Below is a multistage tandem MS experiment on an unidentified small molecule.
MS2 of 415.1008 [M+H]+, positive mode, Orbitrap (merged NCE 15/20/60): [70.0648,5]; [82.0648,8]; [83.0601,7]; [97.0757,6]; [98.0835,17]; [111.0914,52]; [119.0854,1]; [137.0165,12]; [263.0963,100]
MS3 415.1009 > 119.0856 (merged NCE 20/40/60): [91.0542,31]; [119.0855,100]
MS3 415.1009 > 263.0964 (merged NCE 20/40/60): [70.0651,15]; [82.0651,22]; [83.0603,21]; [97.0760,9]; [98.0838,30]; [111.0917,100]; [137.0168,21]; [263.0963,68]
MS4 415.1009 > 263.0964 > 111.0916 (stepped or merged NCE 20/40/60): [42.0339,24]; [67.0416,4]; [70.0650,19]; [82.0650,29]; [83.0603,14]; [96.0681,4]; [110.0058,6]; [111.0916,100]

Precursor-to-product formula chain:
C18H19N6O2S2+ -(C6H4N2OS)-> C12H15N4OS+ -(C6H4N2OS)-> C6H11N2+
Predicted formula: C18H18N6O2S2. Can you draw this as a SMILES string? c1cc(-c2noc(CN3CCN(Cc4nc(-c5ccsc5)no4)CC3)n2)cs1.
